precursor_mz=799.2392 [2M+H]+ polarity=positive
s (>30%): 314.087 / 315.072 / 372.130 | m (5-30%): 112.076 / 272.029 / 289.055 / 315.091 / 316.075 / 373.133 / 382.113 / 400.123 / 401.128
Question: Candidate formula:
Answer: C19H18FN5O2S
Question: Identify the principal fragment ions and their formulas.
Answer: 314.087 C15H13FN5S+, 272.029 C13H7FN3OS+, 112.076 C6H10NO+
Question: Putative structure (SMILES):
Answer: CC1(C)C(=O)NCCN1C(=O)c1nc(-c2cccs2)n(-c2ccc(F)cc2)n1
Question: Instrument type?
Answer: Bruker timsTOF Pro 2
Question: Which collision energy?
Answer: 60 eV
Question: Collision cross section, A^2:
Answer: 279.4
